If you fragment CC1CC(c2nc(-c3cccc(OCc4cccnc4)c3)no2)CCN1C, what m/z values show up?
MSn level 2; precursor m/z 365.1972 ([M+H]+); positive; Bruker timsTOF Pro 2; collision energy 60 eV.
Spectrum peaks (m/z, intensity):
81.071 13 C6H9+
83.085 30 C6H11+
93.057 100 C6H7N+
96.082 21 C6H10N+
98.060 27
110.096 15 C7H12N+
112.113 59 C7H14N+
140.106 34
CCS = 182.0
